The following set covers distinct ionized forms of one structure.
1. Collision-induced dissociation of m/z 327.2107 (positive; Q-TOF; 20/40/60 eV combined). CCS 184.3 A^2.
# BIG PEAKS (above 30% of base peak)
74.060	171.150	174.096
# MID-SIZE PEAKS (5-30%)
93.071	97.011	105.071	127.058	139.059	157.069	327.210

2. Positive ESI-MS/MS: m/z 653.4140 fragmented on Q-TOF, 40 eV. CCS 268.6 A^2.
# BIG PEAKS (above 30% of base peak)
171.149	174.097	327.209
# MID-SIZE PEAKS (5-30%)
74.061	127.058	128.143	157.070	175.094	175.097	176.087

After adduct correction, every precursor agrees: 326.2034 from 327.2107 as [M+H]+; 326.2034 from 653.4140 as [2M+H]+.
FORMULA: C17H30N2O2S
FRAGMENTS: from the [M+H]+ precursor, 174.096 C8H16NOS+; 171.150 C9H19N2O+; 157.069 C8H13OS+; 105.071 C8H9+; 74.060 C3H8NO+
NAME: 1-cyclooctyl-3-{6-oxa-2-thiaspiro[4.5]decan-9-yl}urea
SMILES: O1CCC(NC(=O)NC2CCCCCCC2)CC12CCSC2
